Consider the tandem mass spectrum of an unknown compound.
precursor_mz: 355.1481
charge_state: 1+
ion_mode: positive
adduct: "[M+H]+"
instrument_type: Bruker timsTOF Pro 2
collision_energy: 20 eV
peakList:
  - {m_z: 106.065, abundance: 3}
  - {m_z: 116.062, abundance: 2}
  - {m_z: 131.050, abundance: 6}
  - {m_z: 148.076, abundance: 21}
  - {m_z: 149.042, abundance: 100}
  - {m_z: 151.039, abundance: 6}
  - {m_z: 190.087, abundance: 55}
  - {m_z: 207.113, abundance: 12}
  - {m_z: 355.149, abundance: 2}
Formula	C20H22N2O2S
Smiles	CC(=O)NC(CC(=O)NC1CCSc2ccccc21)c1ccccc1
